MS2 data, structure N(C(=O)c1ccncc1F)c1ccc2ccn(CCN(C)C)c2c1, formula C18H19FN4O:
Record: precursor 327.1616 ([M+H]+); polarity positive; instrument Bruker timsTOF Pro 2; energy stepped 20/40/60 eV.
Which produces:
large [30-100%]: [72.0812 [C4H10N+]	327.1625 [C18H20FN4O+]]
medium [5-30%]: [124.0203 [C6H3FNO+]	158.0848	270.1040 [C15H13FN3O+]	282.1044 [C16H13FN3O+]]
small [0-5%]: [70.0656 [C4H8N+]	96.0252 [C5H3FN+]	98.0404 [C5H5FN+]	157.0767	262.0976 [C16H12N3O+]	284.1202 [C16H15FN3O+]]
